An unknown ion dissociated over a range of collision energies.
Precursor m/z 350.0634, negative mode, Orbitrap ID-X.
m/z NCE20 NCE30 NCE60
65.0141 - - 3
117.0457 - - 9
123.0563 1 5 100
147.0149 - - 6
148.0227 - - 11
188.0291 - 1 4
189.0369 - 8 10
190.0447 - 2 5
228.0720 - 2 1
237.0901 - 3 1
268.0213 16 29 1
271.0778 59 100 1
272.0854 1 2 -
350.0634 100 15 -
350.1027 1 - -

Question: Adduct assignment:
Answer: [M-H]-
Question: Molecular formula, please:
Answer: C15H17N3O3S2
Question: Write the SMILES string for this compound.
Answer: C=CCCC(=O)Nc1nc(-c2ccc(NS(C)(=O)=O)cc2)cs1
